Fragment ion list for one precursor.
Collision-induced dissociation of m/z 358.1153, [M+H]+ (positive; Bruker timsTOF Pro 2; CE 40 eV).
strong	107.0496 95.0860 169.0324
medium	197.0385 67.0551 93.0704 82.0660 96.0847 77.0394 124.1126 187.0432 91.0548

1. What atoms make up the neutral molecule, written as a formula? C16H23NO4S2
2. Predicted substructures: sulfonamide; benzene ring
3. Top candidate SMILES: Cc1ccc(S(C)(=O)=O)cc1S(=O)(=O)N(C)CC1CC=CCC1
